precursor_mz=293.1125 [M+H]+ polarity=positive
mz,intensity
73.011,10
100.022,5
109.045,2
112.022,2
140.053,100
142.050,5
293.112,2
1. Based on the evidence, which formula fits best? C15H17FN2OS
2. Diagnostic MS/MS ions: 109.045 = fluorobenzyl
3. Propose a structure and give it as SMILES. Cc1cnc(C(C)(C)NC(=O)Cc2ccc(F)cc2)s1
4. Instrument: Bruker timsTOF Pro 2
5. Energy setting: 20/40/60 eV combined
6. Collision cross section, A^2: 165.9
